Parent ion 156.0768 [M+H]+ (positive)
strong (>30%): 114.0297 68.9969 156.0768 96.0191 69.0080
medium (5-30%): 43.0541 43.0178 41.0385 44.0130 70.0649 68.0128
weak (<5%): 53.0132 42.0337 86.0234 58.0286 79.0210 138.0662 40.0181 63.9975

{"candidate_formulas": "C6H9N3O2 (+0.3 ppm)", "formula": "C6H9N3O2", "fragments": "114.0297 C3H4N3O2+; 96.0191 C3H2N3O+; 43.0541 C3H7+", "rdbe": "4", "groups": "carboxylic acid", "smiles": "CC(C)n1cc(C(=O)O)nn1", "instrument": "Orbitrap ID-X, MSn scans merged into one pseudo-MS2", "collision_energy": "NCE 20/30/40/60 merged"}
